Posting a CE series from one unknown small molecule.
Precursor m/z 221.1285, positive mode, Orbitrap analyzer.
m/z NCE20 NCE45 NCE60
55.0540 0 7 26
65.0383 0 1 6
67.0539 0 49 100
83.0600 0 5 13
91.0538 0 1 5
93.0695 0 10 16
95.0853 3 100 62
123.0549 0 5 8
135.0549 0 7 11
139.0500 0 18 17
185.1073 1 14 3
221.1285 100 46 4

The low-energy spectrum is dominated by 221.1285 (C12H17N2O2+), the high-energy spectrum by 67.0539 (C5H7+).
Adduct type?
[M+H]+
What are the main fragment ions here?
185.1073 C12H13N2+, 139.0500 C6H7N2O2+, 135.0549 C7H7N2O+, 95.0853 C7H11+, 93.0695 C7H9+, 83.0600 C4H7N2+, 67.0539 C5H7+, 55.0540 C4H7+
Molecular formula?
C12H16N2O2
Proposed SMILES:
Cn1cc(C(=O)O)c(C2CC3CCC2C3)n1
